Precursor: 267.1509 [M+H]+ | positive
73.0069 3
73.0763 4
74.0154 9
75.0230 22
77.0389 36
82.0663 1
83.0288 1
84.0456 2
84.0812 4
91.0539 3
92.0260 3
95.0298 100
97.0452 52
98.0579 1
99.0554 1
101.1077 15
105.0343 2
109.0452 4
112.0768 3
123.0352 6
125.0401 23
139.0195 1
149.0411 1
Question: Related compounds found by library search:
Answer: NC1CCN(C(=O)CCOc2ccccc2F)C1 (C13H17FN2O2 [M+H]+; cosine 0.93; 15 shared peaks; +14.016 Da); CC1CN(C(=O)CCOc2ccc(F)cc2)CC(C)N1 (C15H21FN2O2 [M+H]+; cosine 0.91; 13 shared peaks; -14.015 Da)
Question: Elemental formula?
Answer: C14H19FN2O2
Question: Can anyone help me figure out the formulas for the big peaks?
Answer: 97.0452 C6H6F+; 95.0298 C6H4F+; 77.0389 C6H5+
Question: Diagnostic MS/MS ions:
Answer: 109.0452 = fluorobenzyl, 77.0389 = phenyl
Question: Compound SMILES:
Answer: O=C(CCOc1ccccc1F)N1CCCNCC1
Question: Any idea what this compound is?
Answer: 1-(1,4-diazepan-1-yl)-3-(2-fluorophenoxy)propan-1-one
Question: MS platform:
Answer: Bruker timsTOF Pro 2
Question: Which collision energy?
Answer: 60 eV
Question: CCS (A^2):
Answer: 157.6
